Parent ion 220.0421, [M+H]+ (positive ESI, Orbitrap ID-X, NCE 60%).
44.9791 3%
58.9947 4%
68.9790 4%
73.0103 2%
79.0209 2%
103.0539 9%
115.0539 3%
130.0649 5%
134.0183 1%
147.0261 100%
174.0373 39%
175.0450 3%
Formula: C11H9NO2S
Precursor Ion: C11H10NO2S+
Fragments: 175.0450 C10H9NS+, 174.0373 C10H8NS+, 68.9790 C3HS+
Rdbe: 8
Smiles: c1ccccc1-c1ncsc1CC(=O)O
